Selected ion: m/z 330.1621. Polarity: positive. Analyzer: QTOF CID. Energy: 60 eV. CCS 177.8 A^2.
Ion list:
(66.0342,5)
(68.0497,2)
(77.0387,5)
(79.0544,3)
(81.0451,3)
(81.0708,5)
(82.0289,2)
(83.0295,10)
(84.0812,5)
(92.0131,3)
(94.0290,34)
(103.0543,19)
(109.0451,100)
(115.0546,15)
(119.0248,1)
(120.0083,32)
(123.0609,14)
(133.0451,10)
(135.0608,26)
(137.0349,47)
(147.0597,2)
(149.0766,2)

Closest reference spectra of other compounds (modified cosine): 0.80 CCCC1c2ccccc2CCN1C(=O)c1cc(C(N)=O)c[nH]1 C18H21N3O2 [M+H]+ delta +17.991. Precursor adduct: [M+H]+. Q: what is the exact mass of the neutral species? 329.1540. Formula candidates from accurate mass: C12H28ClN3O3S (+2.5 ppm), C18H20FN3O2 (+2.6 ppm), C10H25ClFN7S (-5.0 ppm), C13H20F5N3O (+6.6 ppm), C16H28NO2PS (-9.2 ppm); 42 CHNOPSFCl formulas within 10 ppm. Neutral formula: C18H20FN3O2. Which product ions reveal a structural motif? 109.0451 = fluorobenzyl, 77.0387 = phenyl. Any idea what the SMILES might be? CC1(Cc2cccc(F)c2)CCCN1C(=O)c1cc(C(N)=O)c[nH]1.
